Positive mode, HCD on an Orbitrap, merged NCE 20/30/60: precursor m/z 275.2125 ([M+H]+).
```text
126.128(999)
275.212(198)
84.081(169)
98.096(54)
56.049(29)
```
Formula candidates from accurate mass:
C14H27FN2O2 (-1.6 ppm), C17H26N2O (+2.6 ppm), C15H31O2P (-3.4 ppm), C16H31ClO (-4.1 ppm)
Anyone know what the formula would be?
C17H26N2O
Main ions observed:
126.128 C8H16N+; 98.096 C6H12N+; 84.081 C5H10N+
Name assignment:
Ropivacaine
Q: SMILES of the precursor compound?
CCCN1CCCCC1C(=O)Nc1c(C)cccc1C
